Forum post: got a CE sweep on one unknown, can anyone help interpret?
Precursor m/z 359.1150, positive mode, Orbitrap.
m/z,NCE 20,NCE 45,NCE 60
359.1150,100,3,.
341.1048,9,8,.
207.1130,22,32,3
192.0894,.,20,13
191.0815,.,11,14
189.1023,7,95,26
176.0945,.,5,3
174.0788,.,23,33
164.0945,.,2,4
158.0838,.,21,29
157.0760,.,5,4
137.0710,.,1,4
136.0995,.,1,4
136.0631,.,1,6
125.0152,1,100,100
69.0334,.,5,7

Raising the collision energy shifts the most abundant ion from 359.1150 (C19H20ClN2O3+) to 125.0152 (C7H6Cl+).
Q: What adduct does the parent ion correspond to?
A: [M+H]+
Q: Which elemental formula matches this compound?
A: C19H19ClN2O3
Q: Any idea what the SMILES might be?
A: c1cc(OC)c(N2CCCC2=O)cc1NC(=O)Cc1ccc(Cl)cc1
